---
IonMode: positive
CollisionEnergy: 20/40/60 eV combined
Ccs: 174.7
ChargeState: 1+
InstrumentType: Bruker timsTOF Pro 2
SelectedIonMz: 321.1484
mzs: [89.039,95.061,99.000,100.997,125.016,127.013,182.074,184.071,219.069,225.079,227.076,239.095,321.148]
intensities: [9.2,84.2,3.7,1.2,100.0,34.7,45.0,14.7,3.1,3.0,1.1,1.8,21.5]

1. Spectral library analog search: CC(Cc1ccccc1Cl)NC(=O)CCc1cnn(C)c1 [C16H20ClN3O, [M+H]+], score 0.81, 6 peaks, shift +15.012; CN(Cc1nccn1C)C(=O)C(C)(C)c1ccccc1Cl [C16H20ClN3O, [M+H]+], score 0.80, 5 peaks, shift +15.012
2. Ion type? [M+H]+
3. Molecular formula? C16H21ClN4O
4. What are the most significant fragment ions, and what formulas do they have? 182.074 C10H13ClN+, 125.016 C7H6Cl+, 95.061 C5H7N2+
5. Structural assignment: CCN(CC(=O)NCc1cnn(C)c1)Cc1ccccc1Cl
